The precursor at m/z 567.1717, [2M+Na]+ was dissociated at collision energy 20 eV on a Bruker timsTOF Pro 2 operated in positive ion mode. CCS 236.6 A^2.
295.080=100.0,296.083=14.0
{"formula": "C13H12N4O3"}
